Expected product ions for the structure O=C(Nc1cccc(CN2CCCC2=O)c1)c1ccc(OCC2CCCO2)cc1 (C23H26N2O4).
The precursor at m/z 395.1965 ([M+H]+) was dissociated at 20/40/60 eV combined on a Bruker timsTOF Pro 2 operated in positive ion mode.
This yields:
HIGH (over 30%):
395.1976,310.1443,132.0450,121.0289
MID (5 to 30%):
203.0708,159.0446,226.0864,133.0653
